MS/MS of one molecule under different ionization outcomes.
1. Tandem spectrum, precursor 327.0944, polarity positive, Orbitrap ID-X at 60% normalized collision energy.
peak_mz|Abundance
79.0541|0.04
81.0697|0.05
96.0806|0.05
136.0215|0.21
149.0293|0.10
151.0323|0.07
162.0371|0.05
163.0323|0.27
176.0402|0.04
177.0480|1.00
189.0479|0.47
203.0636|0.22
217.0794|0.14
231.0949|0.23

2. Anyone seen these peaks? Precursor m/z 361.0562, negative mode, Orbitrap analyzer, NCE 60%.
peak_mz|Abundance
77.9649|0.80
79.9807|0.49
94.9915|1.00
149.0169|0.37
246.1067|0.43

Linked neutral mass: 326.0871 from 327.0944 as [M+H]+; 326.0868 from 361.0562 as [M+Cl]-
formula	C13H18N4O2S2
fragments	from the [M+Cl]- precursor, 246.1067 C13H16N3S-, 94.9915 H3N2O2S-, 79.9807 H2NO2S-, 77.9649 NO2S-
smiles	N(CC1CCCN(c2nc3ccccc3s2)C1)S(N)(=O)=O
